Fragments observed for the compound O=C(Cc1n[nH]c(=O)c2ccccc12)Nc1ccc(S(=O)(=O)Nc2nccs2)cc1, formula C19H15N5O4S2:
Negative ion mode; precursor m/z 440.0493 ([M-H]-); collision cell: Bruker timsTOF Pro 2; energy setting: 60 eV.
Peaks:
- DOMINANT (over 30%): 159.057
- INTERMEDIATE (5 to 30%): 118.031,181.992
- MINOR (up to 5%): 97.994,102.035,132.044
Ion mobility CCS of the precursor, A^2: 191.4
